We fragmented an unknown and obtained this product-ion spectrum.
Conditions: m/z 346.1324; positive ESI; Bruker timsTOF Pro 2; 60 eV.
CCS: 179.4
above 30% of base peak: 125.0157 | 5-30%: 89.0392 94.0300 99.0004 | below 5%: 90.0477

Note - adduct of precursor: [M+H]+
What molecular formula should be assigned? C18H20ClN3O2
Which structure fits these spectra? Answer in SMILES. C(c1ccc(Cl)cc1)N1CCCN(C(=O)c2cccc(=O)[nH]2)CC1
